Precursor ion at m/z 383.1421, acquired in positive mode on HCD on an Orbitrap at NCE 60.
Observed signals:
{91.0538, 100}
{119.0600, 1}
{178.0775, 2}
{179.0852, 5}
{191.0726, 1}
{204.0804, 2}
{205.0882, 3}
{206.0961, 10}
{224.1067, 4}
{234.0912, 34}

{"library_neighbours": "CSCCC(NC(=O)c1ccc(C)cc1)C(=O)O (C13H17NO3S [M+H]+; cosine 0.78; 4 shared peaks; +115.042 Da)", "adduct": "[M+H]+", "candidate_formulas": "C21H22N2O3S (-0.8 ppm), C22H15FN6 (+1.6 ppm), C14H25ClFN4O3P (+3.0 ppm); 62 CHNOPSFCl formulas within 5 ppm", "formula": "C21H22N2O3S", "precursor_ion": "C21H23N2O3S+", "diagnostic_ions": "91.0538 = benzyl/tropylium", "rdbe": "12", "smiles": "CSCCC(NC(=O)c1ccc2ccn(Cc3ccccc3)c2c1)C(=O)O"}
